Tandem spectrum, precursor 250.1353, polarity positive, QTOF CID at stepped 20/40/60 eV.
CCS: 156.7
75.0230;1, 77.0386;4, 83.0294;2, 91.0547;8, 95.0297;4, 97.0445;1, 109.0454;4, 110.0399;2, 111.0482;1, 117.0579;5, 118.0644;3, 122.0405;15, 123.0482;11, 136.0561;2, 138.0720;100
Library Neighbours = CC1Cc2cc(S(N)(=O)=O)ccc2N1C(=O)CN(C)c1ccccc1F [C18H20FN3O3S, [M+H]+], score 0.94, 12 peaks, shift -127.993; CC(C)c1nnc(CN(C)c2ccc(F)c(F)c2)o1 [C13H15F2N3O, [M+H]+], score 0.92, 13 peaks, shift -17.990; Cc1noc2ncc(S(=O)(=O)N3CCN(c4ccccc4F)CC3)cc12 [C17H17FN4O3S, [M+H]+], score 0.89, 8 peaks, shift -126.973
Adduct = [M+H]+
Neutral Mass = 249.1277
Candidate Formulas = C13H16FN3O (+1.1 ppm), C15H20ClN (-1.6 ppm), C10H17F2N3O2 (-3.5 ppm), C8H19N5O2S (+8.3 ppm); 10 CHNOPSFCl formulas within 10 ppm
Formula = C13H16FN3O
Fragments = 138.0720 C8H9FN+, 123.0482 C7H6FN+, 122.0405 C7H5FN+, 109.0454 C7H6F+, 95.0297 C6H4F+, 91.0547 C7H7+, 77.0386 C6H5+
Smiles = CC(C)c1nnc(CN(C)c2ccccc2F)o1
